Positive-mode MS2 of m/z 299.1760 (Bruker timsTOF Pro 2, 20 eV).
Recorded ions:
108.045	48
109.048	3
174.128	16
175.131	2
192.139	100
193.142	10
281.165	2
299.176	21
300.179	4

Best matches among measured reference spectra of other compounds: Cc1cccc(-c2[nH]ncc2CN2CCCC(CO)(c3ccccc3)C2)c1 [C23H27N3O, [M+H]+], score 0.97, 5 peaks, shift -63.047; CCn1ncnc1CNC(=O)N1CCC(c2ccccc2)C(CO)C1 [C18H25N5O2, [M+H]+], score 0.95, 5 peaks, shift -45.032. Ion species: [M+H]+. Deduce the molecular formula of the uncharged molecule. C18H22N2O2. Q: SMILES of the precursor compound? Cc1[nH]ccc1C(=O)N1CCCC1(CO)Cc1ccccc1. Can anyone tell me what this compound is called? [2-benzyl-1-(2-methyl-1H-pyrrole-3-carbonyl)pyrrolidin-2-yl]methanol.
